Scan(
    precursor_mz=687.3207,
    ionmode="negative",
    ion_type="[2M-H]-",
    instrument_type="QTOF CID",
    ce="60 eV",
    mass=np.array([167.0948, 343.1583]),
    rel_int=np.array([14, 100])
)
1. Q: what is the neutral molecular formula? C18H21FN4O2
2. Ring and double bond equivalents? 10
3. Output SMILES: O=C(N1CCCC(c2nc(=O)[nH][nH]2)C1)C1(Cc2ccccc2F)CC1
